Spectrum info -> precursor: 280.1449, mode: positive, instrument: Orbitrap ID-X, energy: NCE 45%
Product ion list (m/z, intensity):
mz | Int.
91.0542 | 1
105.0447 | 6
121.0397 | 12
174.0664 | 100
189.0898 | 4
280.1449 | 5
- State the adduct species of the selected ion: [M+H]+
- Any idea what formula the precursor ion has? C17H18N3O+
- What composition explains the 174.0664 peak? C9H8N3O+
- Best-fit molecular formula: C17H17N3O
- How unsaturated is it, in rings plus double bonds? 11
- Structure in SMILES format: CCC(Cc1ccccc1)c1nc(-c2cccnc2)no1
